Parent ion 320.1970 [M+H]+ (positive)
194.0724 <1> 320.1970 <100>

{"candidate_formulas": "C17H25N3O3 (+0.4 ppm), C15H27F2N3S (+1.1 ppm), C14H26FN3O4 (-3.2 ppm), C15H30NO4P (-4.8 ppm); 8 CHNOPSFCl formulas within 5 ppm", "formula": "C17H25N3O3", "groups": "amide; imidazole", "smiles": "C1CN(C(=O)c2cnc3n2CCCC3)CCOC12CCOCC2", "instrument": "Orbitrap ID-X", "collision_energy": "20% (normalized)"}
